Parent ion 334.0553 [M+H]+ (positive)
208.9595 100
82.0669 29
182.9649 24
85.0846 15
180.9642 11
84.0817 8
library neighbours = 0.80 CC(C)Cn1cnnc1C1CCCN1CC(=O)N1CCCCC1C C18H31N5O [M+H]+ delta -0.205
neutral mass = 333.0477
formula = C15H16BrN3O
groups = primary amine, benzene ring, aryl bromide
name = 1-{5-[2-(3-bromophenyl)ethenyl]-1,2,4-oxadiazol-3-yl}cyclopentan-1-amine
smiles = C1(N)(c2noc(C=Cc3cccc(Br)c3)n2)CCCC1
instrument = Bruker timsTOF Pro 2
collision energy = 40 eV
ccs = 203.8
